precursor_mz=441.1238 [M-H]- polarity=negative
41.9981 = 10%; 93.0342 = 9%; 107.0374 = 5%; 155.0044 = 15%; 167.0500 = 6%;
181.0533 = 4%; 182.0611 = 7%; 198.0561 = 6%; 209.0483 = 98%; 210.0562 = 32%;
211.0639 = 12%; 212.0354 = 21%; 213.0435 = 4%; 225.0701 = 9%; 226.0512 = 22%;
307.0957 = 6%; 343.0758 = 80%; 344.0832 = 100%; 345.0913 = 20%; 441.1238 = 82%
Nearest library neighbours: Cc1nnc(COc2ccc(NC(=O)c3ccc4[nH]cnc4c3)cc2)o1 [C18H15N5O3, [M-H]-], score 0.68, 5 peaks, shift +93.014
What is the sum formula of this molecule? C21H22N4O5S
Indicative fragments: 41.9981 = cyanate
Enter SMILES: Cc1nc(COc2ccc(C(=O)Nc3ccc(S(=O)(=O)N(C)C4CC4)cc3)cc2)no1
MS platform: Orbitrap ID-X
Energy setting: NCE 20/30/60 merged
